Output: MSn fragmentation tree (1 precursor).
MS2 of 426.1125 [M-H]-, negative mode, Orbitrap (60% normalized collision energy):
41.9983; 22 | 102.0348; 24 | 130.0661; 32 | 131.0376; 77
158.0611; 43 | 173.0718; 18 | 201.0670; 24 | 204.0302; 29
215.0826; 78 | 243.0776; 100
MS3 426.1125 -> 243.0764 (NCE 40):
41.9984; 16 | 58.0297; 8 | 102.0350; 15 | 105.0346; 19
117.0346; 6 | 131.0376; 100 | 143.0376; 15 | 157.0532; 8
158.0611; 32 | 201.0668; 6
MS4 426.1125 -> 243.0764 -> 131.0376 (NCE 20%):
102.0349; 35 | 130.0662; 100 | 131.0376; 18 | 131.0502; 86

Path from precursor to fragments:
C21H20N3O5S- -(C8H9NO2S)-> C13H11N2O3-
1. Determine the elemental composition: C21H21N3O5S
2. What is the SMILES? COc1ccc(-c2c(C)noc2NC(C)=O)cc1S(=O)(=O)N1CCc2ccccc21
3. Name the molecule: N-{4-[3-(2,3-DIHYDRO-1H-INDOLE-1-SULFONYL)-4-METHOXYPHENYL]-3-METHYL-1,2-OXAZOL-5-YL}ACETAMIDE
